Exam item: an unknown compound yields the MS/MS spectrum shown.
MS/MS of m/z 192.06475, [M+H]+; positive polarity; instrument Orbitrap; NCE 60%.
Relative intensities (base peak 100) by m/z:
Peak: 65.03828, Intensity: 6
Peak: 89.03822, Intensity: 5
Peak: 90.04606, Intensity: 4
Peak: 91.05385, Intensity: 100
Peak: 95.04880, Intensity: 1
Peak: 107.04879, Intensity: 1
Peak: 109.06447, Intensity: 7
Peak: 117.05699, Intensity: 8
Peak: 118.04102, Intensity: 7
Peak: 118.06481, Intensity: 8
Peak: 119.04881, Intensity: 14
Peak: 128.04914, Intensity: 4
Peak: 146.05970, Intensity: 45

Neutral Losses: CH2O2 (formic acid (or H2O + CO)) to 146.05970
Formula: C10H9NO3
Smiles: O=C(O)CN1Cc2ccccc2C1=O
